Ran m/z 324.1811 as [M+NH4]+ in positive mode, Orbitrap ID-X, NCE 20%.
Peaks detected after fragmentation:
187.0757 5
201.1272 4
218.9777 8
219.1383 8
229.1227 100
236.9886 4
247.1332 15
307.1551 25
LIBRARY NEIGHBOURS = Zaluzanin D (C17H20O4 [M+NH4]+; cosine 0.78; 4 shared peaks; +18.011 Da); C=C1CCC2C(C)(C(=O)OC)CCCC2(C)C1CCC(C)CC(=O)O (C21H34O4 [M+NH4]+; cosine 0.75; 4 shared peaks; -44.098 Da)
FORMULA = C17H22O5
FRAGMENTS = 307.1551 C17H23O5+, 247.1332 C15H19O3+, 229.1227 C15H17O2+, 219.1383 C14H19O2+, 187.0757 C12H11O2+
CLASS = Prenol lipids / Terpene lactones
SMILES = C=C1CCC(OC(C)=O)C2(C)CC3(O)OC(=O)C(C)=C3CC12
NAME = (9a-hydroxy-3,8a-dimethyl-5-methylidene-2-oxo-4,4a,6,7,8,9-hexahydrobenzo[f][1]benzofuran-8-yl) acetate
